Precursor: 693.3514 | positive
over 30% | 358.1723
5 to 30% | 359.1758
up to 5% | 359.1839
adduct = [2M+Na]+
formula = C18H23F2N3O
instrument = Bruker timsTOF Pro 2
collision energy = 60 eV
ccs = 263.9
